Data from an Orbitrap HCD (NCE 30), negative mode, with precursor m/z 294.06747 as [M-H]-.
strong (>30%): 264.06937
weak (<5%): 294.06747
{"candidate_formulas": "C7H16ClF2N3O5 (+0.3 ppm), C16H10FN3O2 (-3.2 ppm), C10H18ClN3O3S (-3.4 ppm), C9H15F5NO2P (-4.4 ppm), C9H15FN3O5P (+4.8 ppm); 22 CHNOPSFCl formulas within 5 ppm", "formula": "C16H10FN3O2", "name": "5'-fluoroindirubinoxime", "smiles": "O=Nc1c(-c2c(O)[nH]c3ccc(F)cc23)[nH]c2ccccc12"}
